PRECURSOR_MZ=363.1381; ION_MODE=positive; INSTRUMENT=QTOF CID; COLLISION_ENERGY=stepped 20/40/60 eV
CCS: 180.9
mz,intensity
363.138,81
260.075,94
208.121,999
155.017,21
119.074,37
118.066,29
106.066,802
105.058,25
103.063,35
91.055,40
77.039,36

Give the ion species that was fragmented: [M+H]+. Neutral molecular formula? C18H22N2O4S. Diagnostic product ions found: 77.039 = phenyl. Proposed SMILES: Cc1ccc(S(=O)(=O)N(CCC(=O)NCCO)c2ccccc2)cc1. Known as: N-(2-hydroxyethyl)-3-(N-phenyl-4-methylbenzenesulfonamido)propanamide.
